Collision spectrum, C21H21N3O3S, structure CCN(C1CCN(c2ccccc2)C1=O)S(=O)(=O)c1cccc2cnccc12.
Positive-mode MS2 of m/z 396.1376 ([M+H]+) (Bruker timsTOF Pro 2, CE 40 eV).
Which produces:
- 396.137: 223
- 263.085: 95
- 203.119: 697
- 194.027: 220
- 192.012: 61
- 175.124: 59
- 161.084: 993
- 160.076: 368
- 146.061: 752
- 145.053: 148
- 130.066: 591
- 129.058: 1000
- 128.050: 250
- 120.081: 59
- 106.065: 232
- 84.081: 64
CCS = 189.2
